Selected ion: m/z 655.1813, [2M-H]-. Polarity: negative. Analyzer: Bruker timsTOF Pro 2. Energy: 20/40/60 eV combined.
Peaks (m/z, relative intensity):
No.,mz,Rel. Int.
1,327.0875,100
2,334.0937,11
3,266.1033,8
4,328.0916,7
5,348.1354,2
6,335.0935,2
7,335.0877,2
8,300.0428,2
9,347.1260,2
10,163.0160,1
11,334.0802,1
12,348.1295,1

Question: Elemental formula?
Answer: C14H12F4N4O
